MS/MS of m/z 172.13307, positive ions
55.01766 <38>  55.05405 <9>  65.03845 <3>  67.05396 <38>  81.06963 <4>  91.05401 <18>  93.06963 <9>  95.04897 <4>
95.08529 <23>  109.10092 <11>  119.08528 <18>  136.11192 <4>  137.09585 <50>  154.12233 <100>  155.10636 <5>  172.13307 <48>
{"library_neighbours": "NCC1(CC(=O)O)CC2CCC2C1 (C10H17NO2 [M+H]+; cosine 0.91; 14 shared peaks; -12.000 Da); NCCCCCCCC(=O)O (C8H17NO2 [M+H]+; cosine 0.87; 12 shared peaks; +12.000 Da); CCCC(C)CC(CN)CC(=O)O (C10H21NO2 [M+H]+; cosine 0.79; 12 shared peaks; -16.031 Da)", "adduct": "[M+H]+", "candidate_formulas": "C9H17NO2 (-0.8 ppm)", "formula": "C9H17NO2", "precursor_ion": "C9H18NO2+", "fragments": "154.12233 C9H16NO+, 137.09585 C9H13O+, 119.08528 C9H11+, 109.10092 C8H13+, 95.08529 C7H11+, 67.05396 C5H7+, 55.05405 C4H7+, 55.01766 C3H3O+", "class": "Amino acids, peptides, and analogues", "smiles": "NCC1(CC(=O)O)CCCCC1", "name": "gabapentin", "instrument": "Orbitrap ID-X, MSn scans merged into one pseudo-MS2", "collision_energy": "NCE 20/30/40/60 merged"}
